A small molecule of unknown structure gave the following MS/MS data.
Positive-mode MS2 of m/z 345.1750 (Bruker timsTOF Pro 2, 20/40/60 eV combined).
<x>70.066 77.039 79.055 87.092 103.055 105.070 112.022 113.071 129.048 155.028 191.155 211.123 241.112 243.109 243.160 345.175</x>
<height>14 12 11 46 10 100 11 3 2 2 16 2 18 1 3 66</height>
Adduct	[M+H]+
Neutral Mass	344.1671
Precursor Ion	C18H25N4OS+
Fragments	241.112 C10H17N4OS+; 191.155 C12H19N2+; 112.022 C5H6NS+; 105.070 C8H9+; 87.092 C4H11N2+; 79.055 C6H7+; 77.039 C6H5+; 70.066 C4H8N+
Diagnostic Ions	77.039 = phenyl, 70.066 = pyrrolinium (proline/pyrrolidine immonium)
Formula	C18H24N4OS
Rdbe	9
Groups	tertiary amine; urea; benzene ring; pyrrolidine; thiazole
Smiles	Cc1ncsc1CNC(=O)NC1CCN(C(C)c2ccccc2)C1
Name	1-[(4-methyl-1,3-thiazol-5-yl)methyl]-3-[1-(1-phenylethyl)pyrrolidin-3-yl]urea
